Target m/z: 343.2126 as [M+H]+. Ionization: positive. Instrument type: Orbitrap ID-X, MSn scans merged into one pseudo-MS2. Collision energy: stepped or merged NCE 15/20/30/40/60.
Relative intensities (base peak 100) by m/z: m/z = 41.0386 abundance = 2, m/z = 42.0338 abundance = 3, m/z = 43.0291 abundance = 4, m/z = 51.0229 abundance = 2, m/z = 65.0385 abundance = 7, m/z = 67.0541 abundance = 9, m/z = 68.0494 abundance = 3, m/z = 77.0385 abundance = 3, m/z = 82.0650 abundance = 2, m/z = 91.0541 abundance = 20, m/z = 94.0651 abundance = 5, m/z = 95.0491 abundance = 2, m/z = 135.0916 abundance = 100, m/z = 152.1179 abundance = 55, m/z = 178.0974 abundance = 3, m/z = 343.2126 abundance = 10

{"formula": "C19H26N4O2", "smiles": "CCCCOc1ccc(NC(=O)NCc2cc(C3CC3)n(C)n2)cc1"}
